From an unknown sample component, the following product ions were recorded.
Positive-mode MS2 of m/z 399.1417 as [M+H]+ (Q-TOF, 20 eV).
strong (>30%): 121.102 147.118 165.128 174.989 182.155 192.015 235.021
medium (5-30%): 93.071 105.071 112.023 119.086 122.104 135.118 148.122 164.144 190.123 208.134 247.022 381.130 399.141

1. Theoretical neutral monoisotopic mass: 398.1334
2. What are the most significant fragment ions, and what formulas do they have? 182.155 C11H20NO+, 174.989 C6H7O2S2+, 147.118 C11H15+
3. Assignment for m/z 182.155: C11H20NO+
4. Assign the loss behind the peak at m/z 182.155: C7H7NO3S2
5. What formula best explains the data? C18H26N2O4S2
6. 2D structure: CS(=O)(=O)c1ccc(CNC(=O)N2CC3(CCC3)C2C2CCOCC2)s1
7. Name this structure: N-[(5-methanesulfonylthiophen-2-yl)methyl]-1-(oxan-4-yl)-2-azaspiro[3.3]heptane-2-carboxamide
